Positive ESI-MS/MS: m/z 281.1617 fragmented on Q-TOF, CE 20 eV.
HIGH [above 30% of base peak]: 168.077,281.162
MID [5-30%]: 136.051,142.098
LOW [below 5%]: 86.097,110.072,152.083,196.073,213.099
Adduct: [M+H]+
Formula: C13H20N4O3
Smiles: COCCn1ccc(NC(=O)C(=O)NCC2CCC2)n1
